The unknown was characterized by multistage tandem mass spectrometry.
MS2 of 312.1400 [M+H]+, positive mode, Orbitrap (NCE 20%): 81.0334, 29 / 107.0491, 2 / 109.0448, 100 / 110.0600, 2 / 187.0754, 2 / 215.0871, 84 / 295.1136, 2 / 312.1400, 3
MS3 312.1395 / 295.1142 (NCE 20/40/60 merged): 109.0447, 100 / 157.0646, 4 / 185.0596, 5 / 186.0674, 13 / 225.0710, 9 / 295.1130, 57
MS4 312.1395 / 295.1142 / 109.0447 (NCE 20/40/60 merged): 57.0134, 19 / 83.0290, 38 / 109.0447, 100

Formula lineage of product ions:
C19H19FNO2+, minus H3N gives C19H16FO2+, minus C12H10O2 gives C7H6F+
Question: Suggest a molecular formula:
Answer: C19H18FNO2
Question: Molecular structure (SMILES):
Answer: c1ccc(OCc2ccc(F)cc2)c(CNCc2ccco2)c1
